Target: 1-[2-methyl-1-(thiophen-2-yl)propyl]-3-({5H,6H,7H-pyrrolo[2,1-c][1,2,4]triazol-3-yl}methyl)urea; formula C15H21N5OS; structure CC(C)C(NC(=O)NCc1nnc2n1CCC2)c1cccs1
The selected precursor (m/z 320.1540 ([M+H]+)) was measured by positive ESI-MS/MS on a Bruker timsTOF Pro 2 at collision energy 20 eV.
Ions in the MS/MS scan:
abundant (above 30% of base peak) | 139.0983 [C6H11N4+] 182.1044 [C7H12N5O+] 139.0579 [C8H11S+]
less abundant (5-30%) | 165.0778 [C7H9N4O+] 320.1539 [C15H22N5OS+] 122.0715 [C6H8N3+]
low abundance (below 5%) | 97.0108 [C5H5S+]
